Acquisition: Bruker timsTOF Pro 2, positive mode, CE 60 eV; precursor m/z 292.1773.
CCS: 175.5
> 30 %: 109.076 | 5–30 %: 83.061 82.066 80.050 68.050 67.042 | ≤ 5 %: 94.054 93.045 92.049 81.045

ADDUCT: [M+H]+
FORMULA: C14H21N5O2
SMILES: N(C(=O)N1CC(=O)N(CC2CC2)C1)C(C)c1ccn(C)n1
